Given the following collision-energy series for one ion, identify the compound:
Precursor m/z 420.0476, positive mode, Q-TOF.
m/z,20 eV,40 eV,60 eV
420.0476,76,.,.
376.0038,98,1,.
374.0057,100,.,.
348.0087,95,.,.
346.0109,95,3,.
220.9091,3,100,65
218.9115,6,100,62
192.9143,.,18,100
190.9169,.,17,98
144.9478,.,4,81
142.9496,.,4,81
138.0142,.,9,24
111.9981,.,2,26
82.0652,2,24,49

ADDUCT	[M+H]+
FRAGMENTS	374.0057 C14H17BrNO4S+; 346.0109 C13H17BrNO3S+; 218.9115 C6H4BrO2S+; 190.9169 C5H4BrOS+; 142.9496 C5H4Br+; 138.0142 C7H6OS+; 82.0652 C5H8N+
FORMULA	C16H22BrNO5S
SMILES	CCOC(=O)C1CCN(S(=O)(=O)c2cc(Br)ccc2OCC)CC1
